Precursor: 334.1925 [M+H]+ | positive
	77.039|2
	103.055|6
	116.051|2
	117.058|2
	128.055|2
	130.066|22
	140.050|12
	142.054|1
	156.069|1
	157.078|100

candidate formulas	C21H23N3O (+3.3 ppm), C16H29FNO3P (-5.1 ppm), C18H27N3OS (-6.8 ppm); 25 CHNOPSFCl formulas within 10 ppm
formula	C21H23N3O
fragments	157.078 C10H9N2+; 140.050 C10H6N+; 130.066 C9H8N+
smiles	c1ccc(-c2n[nH]cc2CNCC2CCOC2c2ccccc2)cc1
instrument	Bruker timsTOF Pro 2
collision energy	stepped 20/40/60 eV
